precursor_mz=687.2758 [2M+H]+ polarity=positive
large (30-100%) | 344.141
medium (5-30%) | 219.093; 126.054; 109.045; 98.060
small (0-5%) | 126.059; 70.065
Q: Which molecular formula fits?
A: C18H18FN3O3
Q: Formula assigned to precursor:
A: C36H37F2N6O6+
Q: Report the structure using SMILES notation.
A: O=C(CN1CCCC1=O)Nc1ccc(=O)n(Cc2cccc(F)c2)c1
Q: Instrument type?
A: Bruker timsTOF Pro 2
Q: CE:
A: 20/40/60 eV combined
Q: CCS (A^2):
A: 274.1
